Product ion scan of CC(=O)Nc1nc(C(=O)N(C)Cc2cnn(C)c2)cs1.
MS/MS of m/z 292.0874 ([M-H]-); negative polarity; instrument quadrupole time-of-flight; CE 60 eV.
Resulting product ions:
peak_mz: [65.0152, 70.9827, 81.9775, 83.0253, 97.9935, 112.0007, 124.9807, 155.0139, 208.0549]
RelativeIntensity: [6, 6, 5, 100, 14, 2, 3, 4, 8]
ion: ["C3HN2-", null, "C3NS-", null, "C3H2N2S-", null, "C4HN2OS-", null, null]
